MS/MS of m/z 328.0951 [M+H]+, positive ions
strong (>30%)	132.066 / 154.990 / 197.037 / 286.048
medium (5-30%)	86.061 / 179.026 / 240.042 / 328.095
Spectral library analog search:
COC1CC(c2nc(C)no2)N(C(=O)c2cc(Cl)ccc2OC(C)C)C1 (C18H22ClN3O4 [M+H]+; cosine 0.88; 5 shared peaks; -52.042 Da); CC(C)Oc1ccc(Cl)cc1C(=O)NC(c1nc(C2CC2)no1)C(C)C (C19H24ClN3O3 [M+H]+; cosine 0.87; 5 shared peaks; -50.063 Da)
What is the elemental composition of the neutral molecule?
C15H18ClNO5
Parent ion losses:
C3H6 (propene) to 286.048
SMILES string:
CC(C)Oc1ccc(Cl)cc1C(=O)N1CCOC(C(=O)O)C1
Instrument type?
Bruker timsTOF Pro 2
Collision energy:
20 eV
Collision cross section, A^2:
170.2
